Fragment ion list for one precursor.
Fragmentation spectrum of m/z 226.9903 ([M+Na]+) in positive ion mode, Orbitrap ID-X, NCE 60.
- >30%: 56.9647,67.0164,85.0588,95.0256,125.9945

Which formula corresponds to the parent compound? C7H9O3PS
How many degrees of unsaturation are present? 4
Which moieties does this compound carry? carboxylic acid, thiophene
Predicted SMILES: CP(C)(=O)c1csc(C(=O)O)c1
